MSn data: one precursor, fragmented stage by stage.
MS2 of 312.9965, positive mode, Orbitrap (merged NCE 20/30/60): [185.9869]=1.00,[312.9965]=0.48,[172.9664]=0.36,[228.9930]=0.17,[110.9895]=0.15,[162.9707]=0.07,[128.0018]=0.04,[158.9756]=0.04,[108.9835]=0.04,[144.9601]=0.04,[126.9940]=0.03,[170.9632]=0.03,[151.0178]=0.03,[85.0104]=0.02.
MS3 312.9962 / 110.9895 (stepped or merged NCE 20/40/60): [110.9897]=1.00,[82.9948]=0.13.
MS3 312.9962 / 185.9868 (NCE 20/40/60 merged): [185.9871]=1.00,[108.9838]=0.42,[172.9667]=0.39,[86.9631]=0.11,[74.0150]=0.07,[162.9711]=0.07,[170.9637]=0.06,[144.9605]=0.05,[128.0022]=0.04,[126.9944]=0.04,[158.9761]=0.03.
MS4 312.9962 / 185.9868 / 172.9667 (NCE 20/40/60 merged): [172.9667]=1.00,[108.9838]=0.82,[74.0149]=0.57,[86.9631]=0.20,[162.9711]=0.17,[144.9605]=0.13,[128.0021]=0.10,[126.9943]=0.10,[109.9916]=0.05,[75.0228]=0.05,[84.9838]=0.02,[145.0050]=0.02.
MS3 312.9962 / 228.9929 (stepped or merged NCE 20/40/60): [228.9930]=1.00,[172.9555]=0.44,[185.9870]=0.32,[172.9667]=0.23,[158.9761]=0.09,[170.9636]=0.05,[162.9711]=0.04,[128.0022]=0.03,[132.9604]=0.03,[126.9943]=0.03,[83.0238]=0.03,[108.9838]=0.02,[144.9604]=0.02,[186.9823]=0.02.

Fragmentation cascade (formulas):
C13H11Cl2N2OS+, minus C8H8Cl2N2 gives C5H3OS+
C13H11Cl2N2OS+, minus C5H5NOS gives C8H6Cl2N+
C13H11Cl2N2OS+, minus C4H4S gives C9H7Cl2N2O+
{"adduct": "[M+H]+", "formula": "C13H10Cl2N2OS", "smiles": "C(=O)(NN=C(C)c1cc(Cl)ccc1Cl)c1cccs1"}
